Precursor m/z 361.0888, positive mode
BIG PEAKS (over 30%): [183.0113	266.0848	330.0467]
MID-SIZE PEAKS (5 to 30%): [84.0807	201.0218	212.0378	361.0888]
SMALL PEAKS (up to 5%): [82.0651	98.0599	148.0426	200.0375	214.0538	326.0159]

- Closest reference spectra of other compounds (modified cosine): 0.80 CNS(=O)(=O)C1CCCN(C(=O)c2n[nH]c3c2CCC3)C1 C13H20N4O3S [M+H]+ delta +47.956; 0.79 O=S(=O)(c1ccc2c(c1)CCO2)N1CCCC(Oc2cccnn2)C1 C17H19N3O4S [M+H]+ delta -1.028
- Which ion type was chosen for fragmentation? [M+H]+
- Formulas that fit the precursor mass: C14H20N2O5S2 (+0.4 ppm), C14H12N6O6 (-0.9 ppm), C15H10F6N4 (+1.5 ppm), C13H22ClFO6S (+1.6 ppm), C15H19ClFN2O3P (+2.6 ppm); 64 CHNOPSFCl formulas within 5 ppm
- Candidate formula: C14H20N2O5S2
- Top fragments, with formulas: 330.0467 C13H16NO5S2+, 266.0848 C13H16NO3S+, 214.0538 C9H12NO3S+, 212.0378 C9H10NO3S+, 183.0113 C8H7O3S+, 84.0807 C5H10N+
- Do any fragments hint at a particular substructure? 84.0807 = tetrahydropyridinium (piperidine type)
- Substructure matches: sulfonamide, benzene ring, piperidine
- Deduced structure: CNS(=O)(=O)C1CCN(S(=O)(=O)c2cccc3c2OCC3)CC1
- Which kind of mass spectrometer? Orbitrap ID-X
- Collision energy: NCE 15%
